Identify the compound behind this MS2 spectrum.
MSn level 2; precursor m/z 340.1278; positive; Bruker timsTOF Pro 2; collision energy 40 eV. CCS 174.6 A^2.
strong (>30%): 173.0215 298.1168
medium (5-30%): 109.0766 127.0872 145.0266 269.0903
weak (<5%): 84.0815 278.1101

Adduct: [M+H]+
Formula: C16H16F3N3O2
Smiles: CC(=O)N1CCCC(c2noc(-c3ccc(F)c(C(F)F)c3)n2)C1
